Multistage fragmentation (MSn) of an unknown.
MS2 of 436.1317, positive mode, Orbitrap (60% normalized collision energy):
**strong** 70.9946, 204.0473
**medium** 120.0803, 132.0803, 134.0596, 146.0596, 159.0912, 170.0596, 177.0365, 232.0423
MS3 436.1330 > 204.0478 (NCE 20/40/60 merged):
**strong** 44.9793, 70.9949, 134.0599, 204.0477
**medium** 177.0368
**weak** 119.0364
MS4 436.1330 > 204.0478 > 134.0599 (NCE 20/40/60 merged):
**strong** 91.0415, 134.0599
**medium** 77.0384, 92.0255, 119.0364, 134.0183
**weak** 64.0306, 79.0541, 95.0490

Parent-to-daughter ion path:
C23H22N3O4S+ -(C12H12N2O3)-> C11H10NOS+
In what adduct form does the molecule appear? [M+H]+
Chemical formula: C23H21N3O4S
Compound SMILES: N(C(=O)Cc1csc(-c2ccc(OC)cc2)n1)C(Cc1c[nH]c2ccccc12)C(=O)O
